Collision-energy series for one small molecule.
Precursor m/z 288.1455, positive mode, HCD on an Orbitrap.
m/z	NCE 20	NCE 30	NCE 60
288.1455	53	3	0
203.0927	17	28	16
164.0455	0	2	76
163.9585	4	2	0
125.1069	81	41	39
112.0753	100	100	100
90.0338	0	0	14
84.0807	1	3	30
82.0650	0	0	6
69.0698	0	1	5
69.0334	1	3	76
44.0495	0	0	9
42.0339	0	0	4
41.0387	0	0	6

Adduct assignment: [M+H]+
For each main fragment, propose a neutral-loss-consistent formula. 203.0927 C10H11N4O+; 125.1069 C7H13N2+; 112.0753 C6H10NO+; 84.0807 C5H10N+; 69.0334 C4H5O+
Empirical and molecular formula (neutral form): C14H17N5O2
Structure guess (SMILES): CN(CCN1CCCC1=O)C(=O)c1cccc2ncnn12
